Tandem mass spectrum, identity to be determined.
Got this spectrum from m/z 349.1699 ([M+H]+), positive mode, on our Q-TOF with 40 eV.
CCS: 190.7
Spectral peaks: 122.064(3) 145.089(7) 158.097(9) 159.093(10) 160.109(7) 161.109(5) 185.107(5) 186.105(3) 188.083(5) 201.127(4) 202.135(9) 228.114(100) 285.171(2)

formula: C17H24N4O2S
smiles: Cc1cc(C)cc(-n2nc(NC(=O)NC(C)CS(C)=O)cc2C)c1
